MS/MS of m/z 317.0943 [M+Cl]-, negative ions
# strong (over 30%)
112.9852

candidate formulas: C13H19ClN4O (+0.6 ppm), C9H20FN4O3P (-2.9 ppm), C10H20ClFN4O2 (-3.5 ppm); 13 CHNOPSFCl formulas within 5 ppm
formula: C13H19ClN4O
instrument: Orbitrap ID-X
collision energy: NCE 20
